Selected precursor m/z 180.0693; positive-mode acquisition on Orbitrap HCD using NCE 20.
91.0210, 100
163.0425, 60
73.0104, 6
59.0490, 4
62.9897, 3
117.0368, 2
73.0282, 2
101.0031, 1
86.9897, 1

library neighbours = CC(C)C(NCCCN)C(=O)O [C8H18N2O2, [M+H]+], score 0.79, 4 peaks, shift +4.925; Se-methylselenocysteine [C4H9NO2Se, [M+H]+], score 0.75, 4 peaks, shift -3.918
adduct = [M+H]+
formula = C6H13NO3S
precursor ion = C6H14NO3S+
fragments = 163.0425 C6H11O3S+, 91.0210 C3H7OS+, 73.0104 C3H5S+, 59.0490 C3H7O+
class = Carboxylic acids and derivatives / Amino acids, peptides, and analogues
smiles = C(N)(CSCCCO)C(=O)O
name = Fudosteine
